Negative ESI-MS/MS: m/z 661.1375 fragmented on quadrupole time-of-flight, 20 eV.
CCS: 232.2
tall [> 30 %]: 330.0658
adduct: [2M-H]-
formula: C13H17NO7S
fragments: 330.0658 C13H16NO7S-
